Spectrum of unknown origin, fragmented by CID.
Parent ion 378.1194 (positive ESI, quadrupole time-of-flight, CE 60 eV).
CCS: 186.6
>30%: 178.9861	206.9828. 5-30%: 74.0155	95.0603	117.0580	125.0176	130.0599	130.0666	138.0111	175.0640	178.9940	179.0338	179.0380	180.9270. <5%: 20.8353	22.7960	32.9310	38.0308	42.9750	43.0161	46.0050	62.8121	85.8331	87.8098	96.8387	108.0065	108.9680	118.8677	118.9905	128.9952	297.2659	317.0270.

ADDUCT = [M+H]+
NEUTRAL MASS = 377.1118
PRECURSOR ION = C16H20ClF3N3O2+
FRAGMENTS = 206.9828 C8H3ClF3O+, 178.9861 C7H3ClF3+, 95.0603 C5H7N2+
FORMULA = C16H19ClF3N3O2
RDBE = 7
GROUPS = amide; tertiary amine; benzene ring; piperazine; trifluoromethyl; aryl chloride
SMILES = C(=O)(CN(C)C)N1CCN(C(=O)c2ccc(C(F)(F)F)cc2Cl)CC1
